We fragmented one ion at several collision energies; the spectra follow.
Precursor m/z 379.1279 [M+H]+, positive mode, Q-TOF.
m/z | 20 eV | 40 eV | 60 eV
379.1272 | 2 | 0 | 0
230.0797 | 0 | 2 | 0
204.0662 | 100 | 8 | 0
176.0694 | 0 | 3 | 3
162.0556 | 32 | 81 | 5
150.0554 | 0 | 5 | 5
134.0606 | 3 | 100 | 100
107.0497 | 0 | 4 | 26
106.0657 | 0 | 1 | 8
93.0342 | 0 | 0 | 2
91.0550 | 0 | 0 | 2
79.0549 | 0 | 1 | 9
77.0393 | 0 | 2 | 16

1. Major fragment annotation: 204.0662 C11H10NO3+
2. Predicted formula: C19H17F3N2O3
3. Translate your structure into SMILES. O=C(CCN1C(=O)COc2ccccc21)N(CC(F)(F)F)c1ccccc1
